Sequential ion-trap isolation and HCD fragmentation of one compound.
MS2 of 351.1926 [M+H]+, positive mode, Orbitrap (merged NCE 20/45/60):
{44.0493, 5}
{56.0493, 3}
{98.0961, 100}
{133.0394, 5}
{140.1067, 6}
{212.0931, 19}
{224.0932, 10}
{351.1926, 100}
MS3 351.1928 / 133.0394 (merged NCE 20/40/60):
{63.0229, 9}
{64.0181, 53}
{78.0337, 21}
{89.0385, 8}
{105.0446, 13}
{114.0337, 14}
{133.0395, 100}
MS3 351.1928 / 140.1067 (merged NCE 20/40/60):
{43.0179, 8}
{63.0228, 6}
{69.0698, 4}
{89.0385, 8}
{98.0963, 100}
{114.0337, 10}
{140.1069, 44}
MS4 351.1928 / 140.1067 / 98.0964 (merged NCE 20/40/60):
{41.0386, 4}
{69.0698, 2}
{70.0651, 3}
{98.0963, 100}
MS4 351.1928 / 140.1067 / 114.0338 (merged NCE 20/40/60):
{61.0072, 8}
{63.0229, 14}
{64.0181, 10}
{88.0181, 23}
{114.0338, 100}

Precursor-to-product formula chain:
C19H23N6O+, minus C11H9N5 gives C8H14NO+, minus C2H2O gives C6H12N+
C19H23N6O+, minus C11H9N5 gives C8H14NO+, minus H10O gives C8H4N+
Q: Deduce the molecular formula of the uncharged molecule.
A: C19H22N6O
Q: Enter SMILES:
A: n1cnc2c(ncn2-c2ccccc2)c1NCC1CCN(C(C)=O)CC1
